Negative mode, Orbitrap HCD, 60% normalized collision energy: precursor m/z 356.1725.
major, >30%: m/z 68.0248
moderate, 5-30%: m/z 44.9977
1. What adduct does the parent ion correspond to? [M+HCOO]-
2. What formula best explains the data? C17H21N5O
3. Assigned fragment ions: 68.0248 C2H2N3-
4. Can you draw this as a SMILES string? n1nccn1CC(NC(=O)Cn1ccc2ccccc21)C(C)C
